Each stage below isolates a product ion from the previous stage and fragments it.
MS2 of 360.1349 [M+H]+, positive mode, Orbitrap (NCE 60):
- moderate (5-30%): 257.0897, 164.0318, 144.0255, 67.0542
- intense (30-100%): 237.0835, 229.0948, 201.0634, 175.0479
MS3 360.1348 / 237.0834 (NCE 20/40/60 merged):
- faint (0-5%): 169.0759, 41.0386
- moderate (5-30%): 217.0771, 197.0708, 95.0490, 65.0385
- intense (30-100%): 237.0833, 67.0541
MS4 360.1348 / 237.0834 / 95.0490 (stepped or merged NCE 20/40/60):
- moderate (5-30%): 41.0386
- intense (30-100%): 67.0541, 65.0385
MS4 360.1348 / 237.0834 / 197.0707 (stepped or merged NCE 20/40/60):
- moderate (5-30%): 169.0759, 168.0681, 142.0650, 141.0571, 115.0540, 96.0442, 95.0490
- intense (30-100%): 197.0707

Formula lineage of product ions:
C16H21F3N3OS+, minus C4H10FNS gives C12H11F2N2O+, minus C6H4F2N2 gives C6H7O+
C16H21F3N3OS+, minus C4H10FNS gives C12H11F2N2O+, minus F2H2 gives C12H9N2O+
Formula: C16H20F3N3OS
Smiles: O=C(C1CCCN(c2ncccc2C(F)(F)F)C1)N1CCSCC1
Name: 4-{1-[3-(trifluoromethyl)pyridin-2-yl]piperidine-3-carbonyl}thiomorpholine
